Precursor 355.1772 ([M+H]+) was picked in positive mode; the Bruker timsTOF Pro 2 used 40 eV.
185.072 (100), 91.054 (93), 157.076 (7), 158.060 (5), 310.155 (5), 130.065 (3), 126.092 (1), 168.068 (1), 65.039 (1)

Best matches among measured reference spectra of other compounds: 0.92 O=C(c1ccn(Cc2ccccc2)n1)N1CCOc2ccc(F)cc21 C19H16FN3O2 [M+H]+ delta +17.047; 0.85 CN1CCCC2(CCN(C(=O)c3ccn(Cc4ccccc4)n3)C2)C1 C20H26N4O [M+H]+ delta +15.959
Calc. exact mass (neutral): 354.1692
What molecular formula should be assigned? C19H22N4O3
Which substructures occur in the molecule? amide, benzene ring, pyrrolidine, pyrazole
Proposed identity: (3aR,7aR)-2-(1-benzyl-1H-pyrazole-3-carbonyl)-octahydropyrano[3,4-c]pyrrole-7a-carboxamide
Structure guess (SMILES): c1ccc(Cn2ccc(C(=O)N3CC4COCCC4(C(N)=O)C3)n2)cc1
